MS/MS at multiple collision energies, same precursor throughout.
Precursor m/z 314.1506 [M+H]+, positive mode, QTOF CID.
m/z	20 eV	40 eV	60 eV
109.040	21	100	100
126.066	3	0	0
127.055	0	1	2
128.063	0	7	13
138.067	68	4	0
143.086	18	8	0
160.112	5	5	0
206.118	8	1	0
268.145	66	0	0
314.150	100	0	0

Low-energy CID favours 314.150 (C17H20N3O3+), whereas high-energy CID favours 109.040 (C5H5N2O+).
Exercise: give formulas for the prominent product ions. 268.145 C16H18N3O+; 143.086 C11H11+; 138.067 C6H8N3O+; 128.063 C10H8+; 109.040 C5H5N2O+
Formula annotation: C17H19N3O3
Structure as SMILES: Cc1cc(C(=O)N2CCC(C(=O)O)(c3ccccc3)CC2)n[nH]1
